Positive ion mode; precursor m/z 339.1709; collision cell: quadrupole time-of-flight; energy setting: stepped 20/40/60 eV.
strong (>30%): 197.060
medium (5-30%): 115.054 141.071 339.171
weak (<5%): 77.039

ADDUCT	[M+H]+
NEUTRAL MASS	338.1630
PRECURSOR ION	C20H23N2O3+
FRAGMENTS	197.060 C13H9O2+, 141.071 C11H9+
DIAGNOSTIC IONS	77.039 = phenyl
FORMULA	C20H22N2O3
RDBE	11
GROUPS	amide, alcohol, tertiary amine, benzene ring, piperazine, pyrrolidine
SMILES	O=C(c1ccccc1Oc1ccccc1)N1CCN2CC(O)CC2C1
NAME	(7R,8aS)-2-(2-phenoxybenzoyl)-octahydropyrrolo[1,2-a]pyrazin-7-ol
